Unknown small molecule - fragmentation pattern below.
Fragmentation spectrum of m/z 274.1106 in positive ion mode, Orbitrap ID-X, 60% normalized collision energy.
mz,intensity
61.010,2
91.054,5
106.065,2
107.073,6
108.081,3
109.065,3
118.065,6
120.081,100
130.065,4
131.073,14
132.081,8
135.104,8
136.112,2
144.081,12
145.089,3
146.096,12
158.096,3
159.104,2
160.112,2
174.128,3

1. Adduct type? [M+H]+
2. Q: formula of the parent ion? C12H20NO4S+
3. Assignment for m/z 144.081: C10H10N+
4. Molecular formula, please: C12H19NO4S
5. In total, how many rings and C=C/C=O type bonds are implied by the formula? 4
6. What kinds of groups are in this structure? alcohol, aniline nitrogen, sulfonic acid, benzene ring
7. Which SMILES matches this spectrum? CCN(CC(O)CS(=O)(=O)O)c1cccc(C)c1
